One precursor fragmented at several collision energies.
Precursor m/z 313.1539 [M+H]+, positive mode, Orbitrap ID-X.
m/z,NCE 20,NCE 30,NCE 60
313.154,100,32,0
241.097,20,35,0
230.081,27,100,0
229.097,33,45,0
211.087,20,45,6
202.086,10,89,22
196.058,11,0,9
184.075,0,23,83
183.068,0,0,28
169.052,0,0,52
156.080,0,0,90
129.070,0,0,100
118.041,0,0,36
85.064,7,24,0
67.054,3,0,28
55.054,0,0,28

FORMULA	C18H20N2O3
SMILES	COc1ccccc1-c1ccc(C(=O)NC2CCOCC2)nc1
